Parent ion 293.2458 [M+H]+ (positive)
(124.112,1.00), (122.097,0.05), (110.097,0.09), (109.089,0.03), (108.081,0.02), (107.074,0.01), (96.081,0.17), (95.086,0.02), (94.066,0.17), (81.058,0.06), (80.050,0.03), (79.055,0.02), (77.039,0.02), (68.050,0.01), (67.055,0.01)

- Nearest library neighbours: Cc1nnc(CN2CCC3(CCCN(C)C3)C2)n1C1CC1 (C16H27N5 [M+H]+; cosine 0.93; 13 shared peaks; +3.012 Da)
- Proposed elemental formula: C15H28N6
- Peak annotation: 124.112 C8H14N+; 110.097 C7H12N+; 96.081 C6H10N+; 94.066 C6H8N+; 81.058 C5H7N+
- SMILES: CCCCn1nnnc1CN1CCC2(CCCN(C)C2)C1
- Name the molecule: 2-[(1-butyl-1H-1,2,3,4-tetrazol-5-yl)methyl]-7-methyl-2,7-diazaspiro[4.5]decane
- Instrument: Bruker timsTOF Pro 2
- CE: 60 eV
- CCS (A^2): 172.9
